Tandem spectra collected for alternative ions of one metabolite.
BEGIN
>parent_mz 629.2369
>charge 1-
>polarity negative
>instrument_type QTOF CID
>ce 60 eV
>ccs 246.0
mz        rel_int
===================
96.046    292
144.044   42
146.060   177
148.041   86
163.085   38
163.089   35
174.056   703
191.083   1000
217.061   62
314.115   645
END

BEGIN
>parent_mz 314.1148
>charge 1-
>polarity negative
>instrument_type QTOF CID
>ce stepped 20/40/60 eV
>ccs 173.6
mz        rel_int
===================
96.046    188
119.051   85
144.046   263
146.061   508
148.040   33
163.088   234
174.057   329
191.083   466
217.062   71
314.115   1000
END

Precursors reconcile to 315.1221 from 629.2369 as [2M-H]-; 315.1221 from 314.1148 as [M-H]-.
formula	C16H17N3O4
fragments	from the [2M-H]- precursor, 314.115 C16H16N3O4-, 191.083 C10H11N2O2-, 174.056 C10H8NO2-, 146.060 C9H8NO-, 96.046 C5H6NO-
smiles	C(=O)(NCc1ccco1)NC(C)c1ccc2c(c1)NC(=O)CO2
